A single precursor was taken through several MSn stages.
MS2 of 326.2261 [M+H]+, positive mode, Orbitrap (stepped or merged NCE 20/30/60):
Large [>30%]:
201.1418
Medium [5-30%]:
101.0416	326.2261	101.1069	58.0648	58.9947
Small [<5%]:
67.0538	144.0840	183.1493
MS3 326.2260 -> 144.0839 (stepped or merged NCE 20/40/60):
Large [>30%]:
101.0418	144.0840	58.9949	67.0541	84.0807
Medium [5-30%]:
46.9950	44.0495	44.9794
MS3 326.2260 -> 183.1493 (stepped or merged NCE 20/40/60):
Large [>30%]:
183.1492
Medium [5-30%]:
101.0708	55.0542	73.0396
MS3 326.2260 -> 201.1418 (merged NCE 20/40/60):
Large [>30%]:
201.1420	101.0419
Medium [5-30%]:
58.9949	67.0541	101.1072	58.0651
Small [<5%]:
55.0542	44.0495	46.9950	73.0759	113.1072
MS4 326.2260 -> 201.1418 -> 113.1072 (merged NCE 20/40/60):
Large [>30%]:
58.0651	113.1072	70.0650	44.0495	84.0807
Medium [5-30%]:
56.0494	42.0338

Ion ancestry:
C17H32N3OS+ -(C10H18N2O)-> C7H14NS+
C17H32N3OS+ -(C7H13NS)-> C10H19N2O+
C17H32N3OS+ -(C7H11NO)-> C10H21N2S+ -(C4H8S)-> C6H13N2+
Q: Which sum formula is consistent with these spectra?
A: C17H31N3OS
Q: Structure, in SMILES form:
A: O=C(NC1CCCCC1)N1CCCN(C2CCSCC2)CC1
